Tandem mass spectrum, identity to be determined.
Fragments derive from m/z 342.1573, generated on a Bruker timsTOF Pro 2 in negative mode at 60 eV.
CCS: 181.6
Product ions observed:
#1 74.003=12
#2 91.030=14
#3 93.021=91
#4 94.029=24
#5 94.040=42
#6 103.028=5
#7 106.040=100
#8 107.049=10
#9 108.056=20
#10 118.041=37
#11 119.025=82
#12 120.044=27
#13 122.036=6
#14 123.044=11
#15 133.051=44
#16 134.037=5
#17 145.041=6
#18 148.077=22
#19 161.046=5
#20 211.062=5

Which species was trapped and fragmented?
[M-H]-
neutral_monoisotopic_mass:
343.1644
Write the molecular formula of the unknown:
C17H21N5O3
What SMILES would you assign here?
COC1CC(c2ncn[nH]2)N(C(=O)c2ccnc(OC3CCC3)c2)C1
